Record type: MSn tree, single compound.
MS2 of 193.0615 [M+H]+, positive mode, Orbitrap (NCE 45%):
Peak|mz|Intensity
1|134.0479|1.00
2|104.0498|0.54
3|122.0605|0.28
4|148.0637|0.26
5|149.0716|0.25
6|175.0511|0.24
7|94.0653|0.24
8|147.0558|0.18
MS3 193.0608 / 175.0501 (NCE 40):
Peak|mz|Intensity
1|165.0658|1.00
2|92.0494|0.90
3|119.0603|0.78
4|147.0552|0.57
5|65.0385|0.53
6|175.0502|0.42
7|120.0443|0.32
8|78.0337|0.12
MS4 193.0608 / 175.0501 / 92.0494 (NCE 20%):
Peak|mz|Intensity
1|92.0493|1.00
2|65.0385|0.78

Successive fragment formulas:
C9H9N2O3+, minus H2O gives C9H7N2O2+
Which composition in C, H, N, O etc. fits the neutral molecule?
C9H8N2O3
Putative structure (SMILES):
Cn1ncc2cc(C(=O)O)cc(O)c21
